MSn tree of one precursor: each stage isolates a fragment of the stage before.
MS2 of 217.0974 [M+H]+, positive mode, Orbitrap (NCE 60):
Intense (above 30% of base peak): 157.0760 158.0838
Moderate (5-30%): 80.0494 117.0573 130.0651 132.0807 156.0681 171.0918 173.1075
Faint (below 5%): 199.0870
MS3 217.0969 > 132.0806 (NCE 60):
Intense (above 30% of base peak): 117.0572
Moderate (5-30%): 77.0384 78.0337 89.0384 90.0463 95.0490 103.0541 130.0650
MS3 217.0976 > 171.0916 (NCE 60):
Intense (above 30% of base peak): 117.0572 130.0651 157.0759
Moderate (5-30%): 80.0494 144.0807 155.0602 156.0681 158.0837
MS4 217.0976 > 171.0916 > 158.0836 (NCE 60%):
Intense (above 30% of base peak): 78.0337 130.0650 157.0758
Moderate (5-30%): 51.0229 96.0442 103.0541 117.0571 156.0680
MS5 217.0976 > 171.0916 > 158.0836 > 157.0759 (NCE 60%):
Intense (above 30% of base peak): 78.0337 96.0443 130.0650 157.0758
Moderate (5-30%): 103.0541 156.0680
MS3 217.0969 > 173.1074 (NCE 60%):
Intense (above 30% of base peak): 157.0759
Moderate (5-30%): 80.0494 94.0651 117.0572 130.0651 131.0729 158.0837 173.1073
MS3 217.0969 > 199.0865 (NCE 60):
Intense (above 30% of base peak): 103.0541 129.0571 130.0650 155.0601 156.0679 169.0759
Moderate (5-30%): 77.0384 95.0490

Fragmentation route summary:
C12H13N2O2+ -(CH2O2)-> C11H11N2+ -(CH)-> C10H10N2+ -(H)-> C10H9N2+
C12H13N2O2+ -(CO2)-> C11H13N2+
C12H13N2O2+ -(H2O)-> C12H11N2O+
FORMULA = C12H12N2O2
SMILES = Cc1cc(C(=O)O)c(C)n1-c1cccnc1
